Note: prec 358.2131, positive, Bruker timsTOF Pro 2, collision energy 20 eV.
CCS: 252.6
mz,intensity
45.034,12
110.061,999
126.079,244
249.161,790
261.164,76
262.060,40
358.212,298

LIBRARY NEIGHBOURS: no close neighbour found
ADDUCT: [M+H]+
NEUTRAL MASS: 357.2052
FORMULA: C20H27N3O3
PRECURSOR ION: C20H28N3O3+
RDBE: 9
SMILES: Cc1cccc(OCC(=O)N2CCN(Cc3c(C)noc3C)CC2)c1C
NAME: 1-{4-[(3,5-dimethyl-1,2-oxazol-4-yl)methyl]piperazin-1-yl}-2-(2,3-dimethylphenoxy)ethan-1-one
